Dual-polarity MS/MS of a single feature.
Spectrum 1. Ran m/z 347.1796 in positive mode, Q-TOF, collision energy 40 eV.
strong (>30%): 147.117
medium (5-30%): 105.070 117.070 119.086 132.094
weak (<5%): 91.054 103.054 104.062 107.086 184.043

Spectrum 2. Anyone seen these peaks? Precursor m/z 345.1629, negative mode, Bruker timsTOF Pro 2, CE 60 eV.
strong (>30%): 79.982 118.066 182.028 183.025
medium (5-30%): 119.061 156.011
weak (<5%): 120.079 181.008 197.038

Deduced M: 346.1723 from 347.1796 as [M+H]+; 346.1702 from 345.1629 as [M-H]-.
Formula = C19H26N2O2S
Fragments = from the [M+H]+ precursor, 147.117 C11H15+; 132.094 C10H12+; 119.086 C9H11+; 117.070 C9H9+; 105.070 C8H9+
Smiles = O=S(N)(=O)c1cccc(C(C)NCc2ccc(C(C)(C)C)cc2)c1
